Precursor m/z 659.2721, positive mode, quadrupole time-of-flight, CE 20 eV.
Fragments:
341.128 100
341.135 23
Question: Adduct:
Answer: [2M+Na]+
Question: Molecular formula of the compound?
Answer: C17H22N2O2S
Question: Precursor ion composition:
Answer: C34H44N4NaO4S2+
Question: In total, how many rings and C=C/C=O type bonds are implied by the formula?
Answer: 8
